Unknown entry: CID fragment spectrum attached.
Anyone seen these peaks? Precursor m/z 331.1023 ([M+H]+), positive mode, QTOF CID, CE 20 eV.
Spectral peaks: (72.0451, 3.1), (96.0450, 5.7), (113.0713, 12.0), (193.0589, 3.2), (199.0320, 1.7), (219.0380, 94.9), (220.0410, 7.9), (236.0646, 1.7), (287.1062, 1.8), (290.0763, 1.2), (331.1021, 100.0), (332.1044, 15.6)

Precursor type [M+H]+; M(neutral) = 331.1023 - 1.0073 = 330.0950 Da.
Of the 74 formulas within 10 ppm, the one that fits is C13H13F3N4O3 (+3.2 ppm, RDBE 8).
Sub-formulas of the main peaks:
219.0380 C8H6F3N2O2+, loss of C5H8N2O
193.0589 C7H8F3N2O+, loss of C6H6N2O2
113.0713 C5H9N2O+, loss of C8H5F3N2O2
The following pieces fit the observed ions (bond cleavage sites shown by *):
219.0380 *C(=O)Nc1ccc(OCC(F)(F)F)nc1
193.0589 *Nc1ccc(OCC(F)(F)F)nc1
113.0713 *NCc1cc(C)no1
Match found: C13H13F3N4O3 / Cc1cc(CNC(=O)Nc2ccc(OCC(F)(F)F)nc2)on1
Closely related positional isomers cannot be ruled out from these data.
